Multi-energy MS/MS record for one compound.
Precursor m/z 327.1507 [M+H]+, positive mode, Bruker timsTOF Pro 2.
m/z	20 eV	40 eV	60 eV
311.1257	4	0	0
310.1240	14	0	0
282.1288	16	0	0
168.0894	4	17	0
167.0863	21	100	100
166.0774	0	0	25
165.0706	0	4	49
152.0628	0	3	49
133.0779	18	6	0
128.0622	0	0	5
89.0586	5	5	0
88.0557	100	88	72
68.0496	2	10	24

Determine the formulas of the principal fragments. 310.1240 C19H17FNO2+; 282.1288 C18H17FNO+; 166.0774 C13H10+; 133.0779 C5H10FN2O+; 88.0557 C4H7FN+; 68.0496 C4H6N+. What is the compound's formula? C19H19FN2O2. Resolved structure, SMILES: C1(F)CC(C(N)=O)N(C(=O)Cc2ccc(-c3ccccc3)cc2)C1.
